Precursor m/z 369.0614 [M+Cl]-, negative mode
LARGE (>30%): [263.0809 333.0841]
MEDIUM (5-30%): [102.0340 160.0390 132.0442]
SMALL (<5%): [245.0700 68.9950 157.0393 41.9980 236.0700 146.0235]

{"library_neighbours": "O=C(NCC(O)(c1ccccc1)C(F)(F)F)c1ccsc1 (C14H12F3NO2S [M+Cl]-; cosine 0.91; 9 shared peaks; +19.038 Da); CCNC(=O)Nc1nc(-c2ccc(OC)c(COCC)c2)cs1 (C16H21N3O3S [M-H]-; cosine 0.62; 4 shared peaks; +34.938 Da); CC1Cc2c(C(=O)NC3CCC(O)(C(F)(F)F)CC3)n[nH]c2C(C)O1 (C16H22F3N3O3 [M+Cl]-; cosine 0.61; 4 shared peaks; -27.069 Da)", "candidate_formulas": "C10H19FO11 (+2.6 ppm), C17H13F3N2O2 (-2.7 ppm), C11H21ClF2N2O3S (-2.8 ppm); 47 CHNOPSFCl formulas within 5 ppm", "formula": "C17H13F3N2O2", "rdbe": "11", "smiles": "O=C(NCC(O)(c1ccccc1)C(F)(F)F)c1cccc(C#N)c1", "instrument": "Orbitrap ID-X", "collision_energy": "stepped or merged NCE 15/20/60"}
